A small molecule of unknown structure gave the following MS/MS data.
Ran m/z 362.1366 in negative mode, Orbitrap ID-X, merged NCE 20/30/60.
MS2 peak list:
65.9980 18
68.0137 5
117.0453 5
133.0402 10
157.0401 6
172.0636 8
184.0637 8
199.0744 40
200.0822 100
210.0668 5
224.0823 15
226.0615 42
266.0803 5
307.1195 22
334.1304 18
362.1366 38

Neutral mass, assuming [M-H]-: 362.1366 + 1.0073 = 363.1439 Da.
Even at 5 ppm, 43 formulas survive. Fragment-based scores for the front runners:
C10H21N9O4S +0.4 ppm, 98%
C18H17N7O2 -1.4 ppm, 100%
C15H18FN7O3 -4.5 ppm, 100%
Tie-break: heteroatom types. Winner C18H17N7O2 (-1.4 ppm, RDBE 14); runner-up C15H18FN7O3 needs more element kinds.
Peak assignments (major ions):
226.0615 C12H8N3O2-, loss of C6H8N4
210.0668 C12H8N3O-, loss of C6H8N4O
200.0822 C11H10N3O-, loss of C7H6N4O
Match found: C18H17N7O2 / Cc1cc(=O)[nH]c(-c2cccc(NC(=O)c3cn(CCCC#N)nn3)c2)n1
